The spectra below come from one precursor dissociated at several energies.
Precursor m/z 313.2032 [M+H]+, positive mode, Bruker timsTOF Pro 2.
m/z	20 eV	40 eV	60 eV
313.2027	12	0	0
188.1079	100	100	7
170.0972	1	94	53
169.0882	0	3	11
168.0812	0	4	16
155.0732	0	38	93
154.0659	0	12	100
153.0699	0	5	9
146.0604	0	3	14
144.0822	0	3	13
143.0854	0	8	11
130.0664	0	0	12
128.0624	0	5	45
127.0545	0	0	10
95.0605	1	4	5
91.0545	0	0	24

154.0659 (C11H8N+) becomes the base peak at high energy, while 188.1079 (C12H14NO+) holds that role at low energy.
Fragments: 188.1079 C12H14NO+, 170.0972 C12H12N+, 169.0882 C12H11N+, 168.0812 C12H10N+, 155.0732 C11H9N+, 154.0659 C11H8N+, 146.0604 C9H8NO+, 144.0822 C10H10N+
Formula: C18H24N4O
Smiles: c1(CN(C)C(=O)c2cc(C)ccc2N2CCCC2)nccn1C
